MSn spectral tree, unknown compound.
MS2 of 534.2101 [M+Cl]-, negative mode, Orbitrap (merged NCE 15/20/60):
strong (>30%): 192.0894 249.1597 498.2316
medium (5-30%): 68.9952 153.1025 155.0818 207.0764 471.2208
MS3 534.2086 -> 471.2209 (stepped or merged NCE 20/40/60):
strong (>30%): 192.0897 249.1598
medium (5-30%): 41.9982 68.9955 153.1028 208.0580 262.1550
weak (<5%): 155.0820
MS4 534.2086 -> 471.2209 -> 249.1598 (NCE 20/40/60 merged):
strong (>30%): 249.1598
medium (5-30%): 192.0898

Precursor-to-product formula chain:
C23H32ClF3N5O4- -(CH2ClN)-> C22H30F3N4O4- -(C8H9F3N2O2)-> C14H21N2O2-
Best-fit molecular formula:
C23H32F3N5O4
2D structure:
CC(C)(C)C(NC(=O)C(F)(F)F)C(=O)N1CC2C(C1C(=O)NC(C#N)CC1CCNC1=O)C2(C)C
Known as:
Nirmatrelvir
